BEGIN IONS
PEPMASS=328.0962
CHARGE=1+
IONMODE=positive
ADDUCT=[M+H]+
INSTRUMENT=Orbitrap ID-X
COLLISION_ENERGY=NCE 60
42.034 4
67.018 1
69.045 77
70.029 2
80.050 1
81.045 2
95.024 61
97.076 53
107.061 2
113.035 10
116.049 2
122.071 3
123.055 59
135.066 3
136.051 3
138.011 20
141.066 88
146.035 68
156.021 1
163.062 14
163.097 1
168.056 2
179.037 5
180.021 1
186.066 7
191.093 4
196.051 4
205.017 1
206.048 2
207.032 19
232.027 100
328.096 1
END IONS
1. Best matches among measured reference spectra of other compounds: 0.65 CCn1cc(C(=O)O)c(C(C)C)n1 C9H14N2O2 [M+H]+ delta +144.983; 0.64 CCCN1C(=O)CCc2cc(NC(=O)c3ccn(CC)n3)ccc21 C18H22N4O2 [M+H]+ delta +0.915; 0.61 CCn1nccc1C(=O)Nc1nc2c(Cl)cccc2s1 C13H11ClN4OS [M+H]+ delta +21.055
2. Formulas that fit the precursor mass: C8H16Cl2FN9 (-0.2 ppm), C16H14ClN5O (+0.7 ppm), C12H23FNO2PS2 (-0.8 ppm), C13H23ClFNOS2 (-1.3 ppm), C8H12F3N7O4 (-4.2 ppm); 35 CHNOPSFCl formulas within 5 ppm
3. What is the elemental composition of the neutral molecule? C16H14ClN5O
4. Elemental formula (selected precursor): C16H15ClN5O+
5. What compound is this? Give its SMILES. CCn1ccc(C(=O)Nc2cnc(-c3cccc(Cl)c3)nc2)n1
